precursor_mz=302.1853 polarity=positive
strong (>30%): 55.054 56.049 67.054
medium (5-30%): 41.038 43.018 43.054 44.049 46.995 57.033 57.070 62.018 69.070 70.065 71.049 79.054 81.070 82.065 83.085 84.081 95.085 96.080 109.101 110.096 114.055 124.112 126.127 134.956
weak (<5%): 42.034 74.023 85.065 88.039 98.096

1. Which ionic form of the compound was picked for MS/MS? [M+H]+
2. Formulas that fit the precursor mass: C12H23F4N3O (+1.0 ppm), C17H23N3O2 (-3.3 ppm), C15H22F3N3 (+4.8 ppm); 8 CHNOPSFCl formulas within 5 ppm
3. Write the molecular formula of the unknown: C17H23N3O2
4. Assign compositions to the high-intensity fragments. 67.054 C5H7+, 56.049 C3H6N+, 55.054 C4H7+
5. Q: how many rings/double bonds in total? 8
6. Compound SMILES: CCC1(CO)CCN(c2nc(-c3ccc(C)cc3)no2)CC1
7. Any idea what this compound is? {4-ethyl-1-[3-(4-methylphenyl)-1,2,4-oxadiazol-5-yl]piperidin-4-yl}methanol
8. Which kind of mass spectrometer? Orbitrap ID-X
9. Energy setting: NCE 60%
